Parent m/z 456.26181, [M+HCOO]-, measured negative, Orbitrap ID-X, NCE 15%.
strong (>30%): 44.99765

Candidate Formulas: C23H33N5O2 (+0.4 ppm), C17H39Cl2N7 (-1.9 ppm), C15H37N7O4S (+2.0 ppm), C21H38N3O3P (-3.6 ppm), C20H39F2NO3S (+4.2 ppm); 18 CHNOPSFCl formulas within 5 ppm
Formula: C23H33N5O2
Name: N-[(2-METHOXYPHENYL)METHYL]-3-{1-[6-(PROPYLAMINO)PYRIMIDIN-4-YL]PIPERIDIN-4-YL}PROPANAMIDE
Smiles: CCCNc1cc(N2CCC(CCC(=O)NCc3ccccc3OC)CC2)ncn1
